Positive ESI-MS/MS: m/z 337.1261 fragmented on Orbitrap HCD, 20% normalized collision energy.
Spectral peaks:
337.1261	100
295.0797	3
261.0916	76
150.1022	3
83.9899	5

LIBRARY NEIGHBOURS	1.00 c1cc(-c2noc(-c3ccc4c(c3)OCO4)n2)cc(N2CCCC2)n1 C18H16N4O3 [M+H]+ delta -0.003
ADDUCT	[M+H]+
FORMULA	C14H20N6S2
RDBE	8
SMILES	CC(C)Cc1cc(-c2nn3c(CSC(C)C)nnc3s2)n[nH]1
